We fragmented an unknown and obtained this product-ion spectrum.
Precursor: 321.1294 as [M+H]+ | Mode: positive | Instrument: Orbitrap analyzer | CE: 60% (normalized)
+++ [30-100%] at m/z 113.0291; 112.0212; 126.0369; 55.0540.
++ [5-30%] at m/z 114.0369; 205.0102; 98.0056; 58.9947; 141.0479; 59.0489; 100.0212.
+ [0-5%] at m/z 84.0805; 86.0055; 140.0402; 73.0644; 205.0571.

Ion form [M+H]+; neutral M computed as 321.1294 - 1.0073 = 320.1221.
5 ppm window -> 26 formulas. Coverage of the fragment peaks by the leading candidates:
C13H24N2O3S2 -2.2 ppm, 99%
C11H18F2N6OS -3.0 ppm, 99%
C13H21FN2O4S +4.7 ppm, 95%
Fragment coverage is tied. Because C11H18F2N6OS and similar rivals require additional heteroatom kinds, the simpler C13H24N2O3S2 is chosen (-2.2 ppm; RDBE 3).
So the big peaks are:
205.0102 C6H9N2O2S2+, loss of C7H16O
126.0369 C6H8NS+, loss of C7H17NO3S
114.0369 C5H8NS+, loss of C8H17NO3S
113.0291 C5H7NS+, loss of C8H18NO3S
112.0212 C5H6NS+, loss of C8H19NO3S
98.0056 C4H4NS+, loss of C9H21NO3S
55.0540 C4H7+, loss of C9H18N2O3S2
Observed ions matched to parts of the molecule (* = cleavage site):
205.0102 *S(=O)(=O)NCC(C)c1nccs1
126.0369 *CC(C)c1nccs1
114.0369 *C(C)c1nccs1
113.0291 *C(C)c1nccs1
Correct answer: CC(C)OC(C)(C)CS(=O)(=O)NCC(C)c1nccs1 with formula C13H24N2O3S2
